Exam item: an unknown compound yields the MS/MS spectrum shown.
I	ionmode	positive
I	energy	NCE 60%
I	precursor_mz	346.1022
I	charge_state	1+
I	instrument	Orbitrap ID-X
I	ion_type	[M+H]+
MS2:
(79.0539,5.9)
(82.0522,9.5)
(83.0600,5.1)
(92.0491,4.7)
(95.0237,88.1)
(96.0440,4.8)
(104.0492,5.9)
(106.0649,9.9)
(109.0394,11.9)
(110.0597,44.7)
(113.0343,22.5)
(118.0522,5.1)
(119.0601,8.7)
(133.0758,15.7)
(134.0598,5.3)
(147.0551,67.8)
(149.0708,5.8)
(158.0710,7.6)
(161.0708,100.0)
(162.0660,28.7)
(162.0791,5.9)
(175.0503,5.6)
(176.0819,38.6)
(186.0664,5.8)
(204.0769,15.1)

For [M+H]+ the neutral molecule weighs 346.1022 - 1.0073 = 345.0949.
At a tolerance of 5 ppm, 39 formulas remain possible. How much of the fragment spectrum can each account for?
C10H16N7O5P -0.4 ppm, 100%
C17H16FN3O2S +0.6 ppm, 100%
C16H15N3O6 -3.4 ppm, 100%
C14H14F3N3O4 +3.7 ppm, 100%
C12H11N9O4 +4.4 ppm, 100%
Candidates C17H16FN3O2S and C16H15N3O6 explain the spectrum equally; C17H16FN3O2S is correct (+0.6 ppm, RDBE 11).
Main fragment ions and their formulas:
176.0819 C9H10N3O+, loss of C8H7FOS
162.0660 C8H8N3O+, loss of C9H9FOS
161.0708 C9H9N2O+, loss of C8H8FNOS
147.0551 C8H7N2O+, loss of C9H10FNOS
110.0597 C6H8NO+, loss of C11H9FN2OS
Here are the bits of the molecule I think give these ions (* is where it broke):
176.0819 *NCc1ccc(-c2ccnn2C)o1
162.0660 *NCc1ccc(-c2ccnn2*)o1
161.0708 *Cc1ccc(-c2ccnn2C)o1
147.0551 *c1ccc(-c2ccnn2C)o1
Conclusion: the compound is Cn1nccc1-c1ccc(CNC(=O)CSc2ccc(F)cc2)o1, formula C17H16FN3O2S.
